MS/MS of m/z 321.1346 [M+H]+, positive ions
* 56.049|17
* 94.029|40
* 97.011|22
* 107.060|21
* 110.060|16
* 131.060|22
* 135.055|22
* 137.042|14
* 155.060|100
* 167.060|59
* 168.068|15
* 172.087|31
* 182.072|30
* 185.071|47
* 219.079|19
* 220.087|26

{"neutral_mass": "320.1273", "formula": "C18H16N4O2", "fragments": "182.072 C11H8N3+, 172.087 C10H10N3+, 167.060 C11H7N2+, 155.060 C10H7N2+, 94.029 C5H4NO+", "smiles": "CCC(=O)N1N=C(c2ccco2)CC1c1ccc2nccnc2c1", "instrument": "Orbitrap ID-X", "collision_energy": "NCE 60"}
